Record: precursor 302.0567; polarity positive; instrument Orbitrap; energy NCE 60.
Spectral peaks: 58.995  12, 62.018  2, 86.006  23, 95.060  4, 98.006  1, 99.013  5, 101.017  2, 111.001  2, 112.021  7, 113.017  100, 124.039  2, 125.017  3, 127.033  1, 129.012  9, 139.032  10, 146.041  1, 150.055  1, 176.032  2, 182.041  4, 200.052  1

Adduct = [M+H]+
Neutral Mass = 301.0497
Precursor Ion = C12H11F3N3OS+
Fragments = 139.032 C6H7N2S+, 113.017 C4H5N2S+, 86.006 C3H4NS+
Formula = C12H10F3N3OS
Rdbe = 8
Groups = aniline nitrogen, pyridine, thiazole, trifluoromethyl
Smiles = FC(F)(F)c1cc(OC2CN(c3nccs3)C2)ccn1
